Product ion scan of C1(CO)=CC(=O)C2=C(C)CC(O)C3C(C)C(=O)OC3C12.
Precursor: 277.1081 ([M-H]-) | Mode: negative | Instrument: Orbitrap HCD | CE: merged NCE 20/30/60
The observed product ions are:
277.108 -- 6, 259.097 -- 8, 241.086 -- 3, 233.117 -- 2, 215.107 -- 100, 213.091 -- 2, 200.084 -- 14, 199.076 -- 10, 197.097 -- 9, 187.112 -- 8, 185.097 -- 7, 171.117 -- 2, 171.081 -- 2, 169.066 -- 2
